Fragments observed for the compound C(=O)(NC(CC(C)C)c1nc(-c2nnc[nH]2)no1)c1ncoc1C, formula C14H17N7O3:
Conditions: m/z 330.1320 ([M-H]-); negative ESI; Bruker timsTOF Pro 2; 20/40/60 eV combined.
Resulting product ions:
330.1320 562 C14H16N7O3-
302.1393 36 C13H16N7O2-
221.1143 548 C9H13N6O-
164.0451 84
108.0311 999 C3H2N5-
